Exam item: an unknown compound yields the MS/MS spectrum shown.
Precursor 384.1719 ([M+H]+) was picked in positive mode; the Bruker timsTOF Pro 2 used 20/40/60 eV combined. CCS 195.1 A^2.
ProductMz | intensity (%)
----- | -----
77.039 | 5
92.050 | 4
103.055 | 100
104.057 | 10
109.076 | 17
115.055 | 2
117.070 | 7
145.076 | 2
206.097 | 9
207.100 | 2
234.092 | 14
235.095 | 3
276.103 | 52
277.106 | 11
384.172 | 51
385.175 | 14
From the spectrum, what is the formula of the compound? C24H21N3O2. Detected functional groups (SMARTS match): amide, benzene ring, pyridine. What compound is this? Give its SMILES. Cc1ccnc(NC(=O)CCc2nc(-c3ccccc3)c(-c3ccccc3)o2)c1.
